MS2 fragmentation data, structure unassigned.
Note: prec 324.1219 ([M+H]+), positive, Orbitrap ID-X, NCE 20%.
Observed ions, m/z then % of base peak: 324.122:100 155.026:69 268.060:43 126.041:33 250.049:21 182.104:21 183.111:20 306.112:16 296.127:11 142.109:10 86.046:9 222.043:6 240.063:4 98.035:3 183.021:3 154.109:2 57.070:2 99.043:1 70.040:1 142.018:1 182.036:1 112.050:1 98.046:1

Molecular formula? C14H18ClN5O2
In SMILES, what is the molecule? CCCCn1nnc(NC(=O)COc2ccc(Cl)cc2C)n1
